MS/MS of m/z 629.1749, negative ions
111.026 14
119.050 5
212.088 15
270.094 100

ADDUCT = [2M-H]-
FORMULA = C17H14FNO4
SMILES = O=C(O)C1CN(C(=O)COc2ccc(F)cc2)c2ccccc21
INSTRUMENT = Bruker timsTOF Pro 2
COLLISION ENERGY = 40 eV
CCS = 235.1
